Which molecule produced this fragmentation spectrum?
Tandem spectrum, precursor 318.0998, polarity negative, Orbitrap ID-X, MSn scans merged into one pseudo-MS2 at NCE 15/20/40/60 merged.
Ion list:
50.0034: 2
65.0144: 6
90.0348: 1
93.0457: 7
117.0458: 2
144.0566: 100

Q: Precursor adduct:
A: [M-H]-
Q: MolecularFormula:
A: C17H13N5O2
Q: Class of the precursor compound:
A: Naphthyridines
Q: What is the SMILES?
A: Cc1nc2ccc(NC(=O)Nc3ccnc4cccnc34)cc2o1
